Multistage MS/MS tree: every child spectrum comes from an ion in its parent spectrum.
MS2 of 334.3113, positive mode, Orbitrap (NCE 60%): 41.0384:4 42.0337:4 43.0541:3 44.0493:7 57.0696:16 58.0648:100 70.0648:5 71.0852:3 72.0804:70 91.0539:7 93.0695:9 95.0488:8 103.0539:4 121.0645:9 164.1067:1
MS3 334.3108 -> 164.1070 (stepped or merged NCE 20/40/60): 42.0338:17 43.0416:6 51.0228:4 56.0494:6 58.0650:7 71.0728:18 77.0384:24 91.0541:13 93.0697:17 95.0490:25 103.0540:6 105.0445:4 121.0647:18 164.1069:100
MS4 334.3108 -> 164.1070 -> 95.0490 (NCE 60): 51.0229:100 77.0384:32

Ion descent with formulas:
C22H40NO+ -(C12H26)-> C10H14NO+ -(C4H7N)-> C6H7O+
Q: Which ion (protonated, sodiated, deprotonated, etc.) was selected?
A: [M]+
Q: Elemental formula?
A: C22H40NO+
Q: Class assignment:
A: Phenol ethers
Q: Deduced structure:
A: CCCCCCCCCCCC[N+](C)(C)CCOc1ccccc1
Q: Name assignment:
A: Domiphen
